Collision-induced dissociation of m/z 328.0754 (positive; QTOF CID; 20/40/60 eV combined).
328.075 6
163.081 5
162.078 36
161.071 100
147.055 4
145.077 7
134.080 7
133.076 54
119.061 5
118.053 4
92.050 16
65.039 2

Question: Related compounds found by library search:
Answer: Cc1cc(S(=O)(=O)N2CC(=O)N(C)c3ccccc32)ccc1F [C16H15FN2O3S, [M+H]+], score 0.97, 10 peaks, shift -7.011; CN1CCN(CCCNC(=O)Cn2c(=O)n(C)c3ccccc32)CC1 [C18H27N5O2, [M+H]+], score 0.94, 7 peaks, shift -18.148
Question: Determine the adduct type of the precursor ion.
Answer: [M+H]+
Question: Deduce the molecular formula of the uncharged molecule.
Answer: C16H13N3O3S
Question: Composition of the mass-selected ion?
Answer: C16H14N3O3S+
Question: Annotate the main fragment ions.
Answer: 161.071 C9H9N2O+; 133.076 C8H9N2+; 92.050 C6H6N+
Question: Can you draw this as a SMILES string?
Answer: CN1C(=O)CN(S(=O)(=O)c2cccc(C#N)c2)c2ccccc21
